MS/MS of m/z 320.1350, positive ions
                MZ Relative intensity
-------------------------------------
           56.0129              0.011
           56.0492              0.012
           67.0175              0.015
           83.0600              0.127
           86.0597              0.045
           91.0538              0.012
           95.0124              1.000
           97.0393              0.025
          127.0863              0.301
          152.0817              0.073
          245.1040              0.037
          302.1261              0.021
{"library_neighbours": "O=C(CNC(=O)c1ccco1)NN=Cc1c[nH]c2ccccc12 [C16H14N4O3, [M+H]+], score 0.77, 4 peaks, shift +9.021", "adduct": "[M+H]+", "neutral_mass": "319.1281", "formula": "C14H17N5O4", "fragments": "95.0124 C5H3O2+; 86.0597 C4H8NO+", "groups": "amide; methoxy; morpholine; furan", "smiles": "COc1nc(CNC(=O)c2ccoc2)nc(N2CCOCC2)n1", "instrument": "Orbitrap ID-X", "collision_energy": "NCE 60"}
